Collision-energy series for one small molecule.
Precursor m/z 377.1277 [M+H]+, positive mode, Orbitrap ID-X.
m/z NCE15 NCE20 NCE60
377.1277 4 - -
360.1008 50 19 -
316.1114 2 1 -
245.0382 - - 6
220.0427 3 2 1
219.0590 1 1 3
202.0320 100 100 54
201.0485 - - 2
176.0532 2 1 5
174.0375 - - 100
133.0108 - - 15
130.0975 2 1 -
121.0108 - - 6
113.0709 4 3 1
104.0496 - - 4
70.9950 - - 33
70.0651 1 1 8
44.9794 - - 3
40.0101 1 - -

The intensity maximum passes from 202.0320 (C11H8NOS+) at low energy to 174.0375 (C10H8NS+) at high energy.
FORMULA: C17H20N4O4S
SMILES: Cc1nc(-c2ccccc2)sc1C(=O)NC(CCCNC(N)=O)C(=O)O
NAME: EiM08-03954
